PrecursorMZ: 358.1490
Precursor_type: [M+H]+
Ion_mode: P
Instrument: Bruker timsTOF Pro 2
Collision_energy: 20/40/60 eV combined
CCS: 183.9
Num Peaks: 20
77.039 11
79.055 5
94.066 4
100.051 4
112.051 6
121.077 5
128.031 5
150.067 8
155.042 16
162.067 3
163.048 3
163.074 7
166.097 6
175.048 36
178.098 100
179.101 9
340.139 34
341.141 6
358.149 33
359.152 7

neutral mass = 357.1413
formula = C15H18F3N5O2
smiles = Cn1c(C2CC(O)C(CNc3cccc(C(F)(F)F)n3)C2)n[nH]c1=O
